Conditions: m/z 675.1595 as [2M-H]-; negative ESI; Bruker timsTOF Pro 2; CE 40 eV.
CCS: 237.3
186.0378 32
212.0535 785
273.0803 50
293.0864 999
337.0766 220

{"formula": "C14H12F2N4O4", "smiles": "O=C(O)C1Cn2cnnc2CN1C(=O)c1cccc(OC(F)F)c1"}
